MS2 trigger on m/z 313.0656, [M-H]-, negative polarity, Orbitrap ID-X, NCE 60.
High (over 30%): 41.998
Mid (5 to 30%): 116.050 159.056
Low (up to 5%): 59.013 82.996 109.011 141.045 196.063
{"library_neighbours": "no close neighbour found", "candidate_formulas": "C16H14N2O3S (+1.2 ppm), C16H12ClFN4 (-1.8 ppm), C11H9F3N6O2 (-3.3 ppm); 36 CHNOPSFCl formulas within 5 ppm", "formula": "C16H14N2O3S", "diagnostic_ions": "41.998 = cyanate", "rdbe": "11", "smiles": "O=C(O)CC(NC(=O)c1ccc2cc[nH]c2c1)c1cccs1"}
